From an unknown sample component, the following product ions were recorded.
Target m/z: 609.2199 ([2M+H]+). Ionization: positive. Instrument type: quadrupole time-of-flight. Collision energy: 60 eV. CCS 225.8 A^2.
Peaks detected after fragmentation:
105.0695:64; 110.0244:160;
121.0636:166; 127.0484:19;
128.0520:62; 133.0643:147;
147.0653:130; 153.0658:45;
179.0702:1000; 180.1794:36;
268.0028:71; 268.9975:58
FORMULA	C15H16N2O5
SMILES	c1cc(OCC(=O)O)ccc1C(C)NC(=O)c1ncoc1C
